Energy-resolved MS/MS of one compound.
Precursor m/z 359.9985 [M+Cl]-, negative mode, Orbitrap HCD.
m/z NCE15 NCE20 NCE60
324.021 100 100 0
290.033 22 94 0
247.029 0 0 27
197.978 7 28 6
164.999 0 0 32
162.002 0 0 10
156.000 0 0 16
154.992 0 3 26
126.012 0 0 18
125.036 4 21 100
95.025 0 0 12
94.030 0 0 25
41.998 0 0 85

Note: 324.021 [C13H11ClN3O3S-] is the top peak at low CE, replaced by 125.036 [C5H5N2O2-] once the energy is high.
Fragments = 324.021 C13H11ClN3O3S-, 197.978 C8H5ClNOS-, 162.002 C8H4NOS-, 154.992 C5H3N2O2S-, 126.012 C6H5ClN-, 125.036 C5H5N2O2-, 95.025 C4H3N2O-, 41.998 CNO-
Formula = C13H12ClN3O3S
Name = N-(4-chlorophenyl)-2-{[(2,6-dioxo-1,2,3,6-tetrahydro-4-pyrimidinyl)methyl]sulfanyl}acetamide
Smiles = O=C(CSCc1cc(=O)[nH]c(=O)[nH]1)Nc1ccc(Cl)cc1
